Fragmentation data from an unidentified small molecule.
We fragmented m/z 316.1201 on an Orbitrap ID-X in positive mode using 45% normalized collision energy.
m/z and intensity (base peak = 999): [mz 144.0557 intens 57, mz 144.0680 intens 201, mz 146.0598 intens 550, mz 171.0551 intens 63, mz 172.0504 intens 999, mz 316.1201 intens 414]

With [M+H]+ as the ion type, we get M = 316.1201 - 1.0073 = 315.1128.
5 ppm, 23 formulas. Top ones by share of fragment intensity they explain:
C15H14FN5O2 -1.0 ppm, 100%
C10H15ClFN9 +1.7 ppm, 100%
C18H13N5O +2.6 ppm, 100%
C16H18N3O2P -2.7 ppm, 100%
C17H18ClN3O -3.2 ppm, 100%
Equal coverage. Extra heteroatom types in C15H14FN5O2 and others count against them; C18H13N5O stands (+2.6 ppm, RDBE 15).
Diagnostic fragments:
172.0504 C9H6N3O+, loss of C9H8N2
171.0551 C10H7N2O+, loss of C8H7N3
144.0680 C9H8N2+, loss of C9H6N3O
144.0557 C8H6N3+, loss of C10H8N2O
Putative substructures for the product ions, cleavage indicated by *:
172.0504 *C(=O)c1ccc(-n2cccn2)nc1
171.0551 *C(=O)Nc1cccc2ncccc12
144.0680 *Nc1cccc2ncccc12
144.0557 *c1ccc(-n2cccn2)nc1
So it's c1cc(-n2cccn2)ncc1C(=O)Nc1cccc2ncccc12, which fits C18H13N5O.
